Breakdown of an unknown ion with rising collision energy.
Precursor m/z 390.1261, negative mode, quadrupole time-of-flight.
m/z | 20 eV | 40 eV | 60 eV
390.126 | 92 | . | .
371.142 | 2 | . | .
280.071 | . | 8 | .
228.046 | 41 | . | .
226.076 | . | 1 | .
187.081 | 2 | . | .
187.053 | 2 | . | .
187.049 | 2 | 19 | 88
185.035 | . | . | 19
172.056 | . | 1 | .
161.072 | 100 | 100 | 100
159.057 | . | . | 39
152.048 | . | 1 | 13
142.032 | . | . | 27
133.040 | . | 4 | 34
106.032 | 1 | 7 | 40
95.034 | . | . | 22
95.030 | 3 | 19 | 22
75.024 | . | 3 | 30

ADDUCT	[M-H]-
FRAGMENTS	228.046 C13H7FNO2-, 161.072 C9H9N2O-, 133.040 C7H5N2O-, 95.030 C6H4F-, 75.024 C6H3-
FORMULA	C22H18FN3O3
SMILES	c12cc(NC(=O)c3cccnc3OCc3ccccc3F)ccc1NC(=O)CC2
